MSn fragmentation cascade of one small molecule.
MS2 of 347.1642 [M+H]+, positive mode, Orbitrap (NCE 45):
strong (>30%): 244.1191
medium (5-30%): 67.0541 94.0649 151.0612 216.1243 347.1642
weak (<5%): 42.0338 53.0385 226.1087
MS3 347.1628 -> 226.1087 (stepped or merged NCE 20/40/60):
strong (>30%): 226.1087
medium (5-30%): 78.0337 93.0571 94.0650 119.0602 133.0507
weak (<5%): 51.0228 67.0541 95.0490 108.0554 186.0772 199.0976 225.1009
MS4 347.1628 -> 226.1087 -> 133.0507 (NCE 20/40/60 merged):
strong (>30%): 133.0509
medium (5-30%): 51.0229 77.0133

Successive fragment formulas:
C16H23N6OS+ -(C4H11NOS)-> C12H12N5+ -(C6H7N)-> C6H5N4+
1. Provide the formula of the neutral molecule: C16H22N6OS
2. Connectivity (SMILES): C1CN(C(=O)C2CCCN(c3ncnc4c3cnn4C)C2)CCS1
